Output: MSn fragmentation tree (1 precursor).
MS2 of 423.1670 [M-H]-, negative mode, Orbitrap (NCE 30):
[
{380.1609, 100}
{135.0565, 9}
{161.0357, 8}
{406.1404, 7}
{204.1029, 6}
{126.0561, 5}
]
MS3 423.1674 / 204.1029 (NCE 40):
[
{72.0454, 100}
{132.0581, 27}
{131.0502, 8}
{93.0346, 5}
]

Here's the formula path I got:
C22H23N4O5-, minus C10H9N3O3 gives C12H14NO2-
1. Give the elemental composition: C22H24N4O5
2. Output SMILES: C1(=O)CCC(C(=O)Nc2cccc(C(=O)NC(N)=O)c2)C(c2ccc(OC)cc2)N1C
